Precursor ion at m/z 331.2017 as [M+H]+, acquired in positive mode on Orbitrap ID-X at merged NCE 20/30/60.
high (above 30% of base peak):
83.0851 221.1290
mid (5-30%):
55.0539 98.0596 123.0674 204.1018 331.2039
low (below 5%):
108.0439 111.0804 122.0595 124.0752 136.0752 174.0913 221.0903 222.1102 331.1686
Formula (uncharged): C19H26N2O3
Molecular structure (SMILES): COc1ccc(N2CC(CNC(=O)C3CCCCC3)CC2=O)cc1
